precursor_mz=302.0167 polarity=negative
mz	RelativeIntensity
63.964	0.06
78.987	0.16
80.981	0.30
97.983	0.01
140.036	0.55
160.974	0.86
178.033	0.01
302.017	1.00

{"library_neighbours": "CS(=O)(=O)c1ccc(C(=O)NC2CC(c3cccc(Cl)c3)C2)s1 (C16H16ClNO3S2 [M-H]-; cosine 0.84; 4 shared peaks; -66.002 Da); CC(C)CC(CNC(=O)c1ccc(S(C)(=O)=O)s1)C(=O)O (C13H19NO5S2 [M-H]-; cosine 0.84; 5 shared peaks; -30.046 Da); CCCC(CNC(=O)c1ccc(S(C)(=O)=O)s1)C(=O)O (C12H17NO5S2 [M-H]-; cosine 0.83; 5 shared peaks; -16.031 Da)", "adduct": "[M-H]-", "neutral_mass": "303.0235", "formula": "C11H13NO5S2", "fragments": "160.974 C5H5O2S2-; 140.036 C6H6NO3-; 80.981 C4HS-; 78.987 CH3O2S-; 63.964 O2S-", "groups": "carboxylic acid; amide; sulfone; thiophene", "smiles": "c1cc(S(C)(=O)=O)sc1C(=O)NCC1(C(=O)O)CC1", "instrument": "Bruker timsTOF Pro 2", "collision_energy": "20/40/60 eV combined", "ccs": "170.6"}
